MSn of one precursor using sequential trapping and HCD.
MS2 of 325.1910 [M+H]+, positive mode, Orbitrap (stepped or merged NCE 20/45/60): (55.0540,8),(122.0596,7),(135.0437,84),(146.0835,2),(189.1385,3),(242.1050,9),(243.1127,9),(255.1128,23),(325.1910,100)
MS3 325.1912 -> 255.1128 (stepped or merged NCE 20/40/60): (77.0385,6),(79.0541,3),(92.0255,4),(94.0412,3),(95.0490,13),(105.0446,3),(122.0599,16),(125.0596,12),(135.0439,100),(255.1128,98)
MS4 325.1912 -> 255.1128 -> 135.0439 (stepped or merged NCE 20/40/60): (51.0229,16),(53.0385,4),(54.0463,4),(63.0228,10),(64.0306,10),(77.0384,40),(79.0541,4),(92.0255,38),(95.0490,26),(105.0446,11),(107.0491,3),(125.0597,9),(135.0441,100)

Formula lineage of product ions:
C20H25N2O2+ -(C5H10)-> C15H15N2O2+ -(C7H8N2)-> C8H7O2+
1. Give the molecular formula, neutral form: C20H24N2O2
2. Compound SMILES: COc1ccc(C(=O)Nc2ccc(N3CCCCC3C)cc2)cc1
